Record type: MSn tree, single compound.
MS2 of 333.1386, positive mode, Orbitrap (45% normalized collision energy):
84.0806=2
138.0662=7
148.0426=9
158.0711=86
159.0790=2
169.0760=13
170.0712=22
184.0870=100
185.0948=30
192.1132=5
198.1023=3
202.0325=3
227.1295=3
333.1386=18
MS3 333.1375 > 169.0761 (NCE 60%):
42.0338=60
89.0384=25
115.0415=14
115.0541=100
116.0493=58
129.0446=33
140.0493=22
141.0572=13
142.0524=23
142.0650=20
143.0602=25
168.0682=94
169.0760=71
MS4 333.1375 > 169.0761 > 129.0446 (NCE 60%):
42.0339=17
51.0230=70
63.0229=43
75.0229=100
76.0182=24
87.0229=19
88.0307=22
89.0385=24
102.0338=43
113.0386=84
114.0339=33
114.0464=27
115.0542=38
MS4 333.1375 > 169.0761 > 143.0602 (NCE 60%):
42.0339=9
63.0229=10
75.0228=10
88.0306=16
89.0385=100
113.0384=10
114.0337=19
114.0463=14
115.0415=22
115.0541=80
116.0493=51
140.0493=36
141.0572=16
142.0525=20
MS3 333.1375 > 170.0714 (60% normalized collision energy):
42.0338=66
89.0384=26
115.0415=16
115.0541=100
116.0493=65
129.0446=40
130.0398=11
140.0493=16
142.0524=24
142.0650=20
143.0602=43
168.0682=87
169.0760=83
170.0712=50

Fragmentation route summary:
C16H21N4O2S+ -(C5H12N2O2S)-> C11H9N2+ -(C3H4)-> C8H5N2+
C16H21N4O2S+ -(C5H12N2O2S)-> C11H9N2+ -(C2H2)-> C9H7N2+
C16H21N4O2S+ -(C6H13NO2S)-> C10H8N3+
ADDUCT	[M+H]+
FORMULA	C16H20N4O2S
SMILES	CN(CC1CN(c2ncnc3ccccc23)C1)S(=O)(=O)C1CC1
NAME	N-methyl-N-{[1-(quinazolin-4-yl)azetidin-3-yl]methyl}cyclopropanesulfonamide
